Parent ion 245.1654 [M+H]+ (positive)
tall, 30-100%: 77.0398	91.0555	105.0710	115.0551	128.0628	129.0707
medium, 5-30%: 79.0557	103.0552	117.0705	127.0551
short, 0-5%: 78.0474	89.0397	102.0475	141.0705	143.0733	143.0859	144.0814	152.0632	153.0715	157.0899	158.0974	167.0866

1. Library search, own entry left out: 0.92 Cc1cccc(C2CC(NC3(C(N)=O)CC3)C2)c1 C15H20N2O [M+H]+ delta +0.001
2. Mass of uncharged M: 244.1576
3. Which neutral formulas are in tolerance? C15H20N2O (+2.3 ppm), C12H21FN2O2 (-2.4 ppm), C13H25O2P (-4.5 ppm), C10H20F4N2 (+7.6 ppm), C8H17FN8 (+8.6 ppm); 6 CHNOPSFCl formulas within 10 ppm
4. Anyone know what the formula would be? C15H20N2O
5. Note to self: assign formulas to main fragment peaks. 129.0707 C10H9+; 115.0551 C9H7+; 105.0710 C8H9+
6. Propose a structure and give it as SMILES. Cc1ccc(C2CC(NC3(C(N)=O)CC3)C2)cc1
7. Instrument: Bruker timsTOF Pro 2
8. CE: 60 eV
9. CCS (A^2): 162.6
